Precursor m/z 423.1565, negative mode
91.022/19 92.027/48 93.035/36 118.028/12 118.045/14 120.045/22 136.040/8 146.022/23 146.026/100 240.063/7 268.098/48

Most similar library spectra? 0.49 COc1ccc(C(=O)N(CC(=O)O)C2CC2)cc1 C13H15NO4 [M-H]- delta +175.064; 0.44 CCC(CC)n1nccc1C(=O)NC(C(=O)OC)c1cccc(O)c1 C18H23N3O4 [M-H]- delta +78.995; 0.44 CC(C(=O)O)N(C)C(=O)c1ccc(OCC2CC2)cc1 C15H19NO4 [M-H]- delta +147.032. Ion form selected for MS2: [M+HCOO]-. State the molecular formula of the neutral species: C22H22N2O4. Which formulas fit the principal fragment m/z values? 268.098 C16H14NO3-, 146.026 C8H4NO2-, 120.045 C7H6NO-, 93.035 C6H5O-, 92.027 C6H4O-. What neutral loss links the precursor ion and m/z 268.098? C7H9NO3. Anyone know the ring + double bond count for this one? 13. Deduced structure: Cc1noc(C)c1COc1cccc(C(=O)NC2CCOc3ccccc32)c1. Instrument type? Bruker timsTOF Pro 2. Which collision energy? 60 eV. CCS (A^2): 203.3.
